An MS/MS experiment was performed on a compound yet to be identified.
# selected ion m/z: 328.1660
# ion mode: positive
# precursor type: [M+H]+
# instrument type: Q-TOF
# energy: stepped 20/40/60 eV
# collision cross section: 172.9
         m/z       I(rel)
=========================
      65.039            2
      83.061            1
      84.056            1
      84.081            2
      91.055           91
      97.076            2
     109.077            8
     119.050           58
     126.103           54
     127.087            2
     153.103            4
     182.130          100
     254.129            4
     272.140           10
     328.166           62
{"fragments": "272.140 C15H18N3O2+, 254.129 C15H16N3O+, 182.130 C9H16N3O+, 153.103 C8H13N2O+, 126.103 C6H12N3+, 119.050 C8H7O+, 109.077 C6H9N2+, 91.055 C7H7+", "neutral_losses": "C3H6O2 (C3H6O2 (methyl acetate or propionic acid)) to 254.129", "diagnostic_ions": "91.055 = benzyl/tropylium; 84.081 = tetrahydropyridinium (piperidine type)", "formula": "C18H21N3O3", "rdbe": "10", "groups": "amide; benzene ring; piperidine", "smiles": "CCc1nc(C2CCCN(C(=O)C3COc4ccccc43)C2)no1"}
